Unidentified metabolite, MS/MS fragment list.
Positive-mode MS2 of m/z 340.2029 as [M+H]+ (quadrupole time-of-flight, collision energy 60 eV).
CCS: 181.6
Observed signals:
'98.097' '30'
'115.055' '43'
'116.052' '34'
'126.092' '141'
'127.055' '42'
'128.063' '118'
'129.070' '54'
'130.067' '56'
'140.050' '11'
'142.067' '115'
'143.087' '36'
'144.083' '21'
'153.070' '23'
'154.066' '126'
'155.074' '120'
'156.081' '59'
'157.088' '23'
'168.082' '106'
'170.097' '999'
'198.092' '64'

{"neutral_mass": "339.1947", "precursor_ion": "C20H26N3O2+", "fragments": "198.092 C13H12NO+, 170.097 C12H12N+, 168.082 C12H10N+, 156.081 C11H10N+, 155.074 C11H9N+, 154.066 C11H8N+, 142.067 C10H8N+, 126.092 C7H12NO+", "formula": "C20H25N3O2", "rdbe": "10", "groups": "amide; lactam; benzene ring; pyridine", "smiles": "C(C(=O)NC(C)CN1CCCC1=O)c1c(C)nc2ccccc2c1C", "name": "2-(2,4-dimethylquinolin-3-yl)-N-[1-(2-oxopyrrolidin-1-yl)propan-2-yl]acetamide"}
